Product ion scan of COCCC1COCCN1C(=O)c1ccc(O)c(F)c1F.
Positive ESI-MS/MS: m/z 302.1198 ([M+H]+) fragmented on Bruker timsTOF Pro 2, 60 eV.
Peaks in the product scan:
      m/z    height
  75.0039         7
  86.0601        10
 101.0197        77
 129.0150        24
 157.0099       100
